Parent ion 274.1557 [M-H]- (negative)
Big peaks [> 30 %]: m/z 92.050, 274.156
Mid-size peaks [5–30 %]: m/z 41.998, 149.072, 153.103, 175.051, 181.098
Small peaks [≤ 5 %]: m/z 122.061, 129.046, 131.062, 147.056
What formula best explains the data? C15H21N3O2. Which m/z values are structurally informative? 41.998 = cyanate. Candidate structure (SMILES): c1ccc(C(=O)NCC(=O)NC2CCCCC2)c(C)n1. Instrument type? Orbitrap ID-X, MSn scans merged into one pseudo-MS2. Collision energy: merged NCE 20/30/40/45/60.
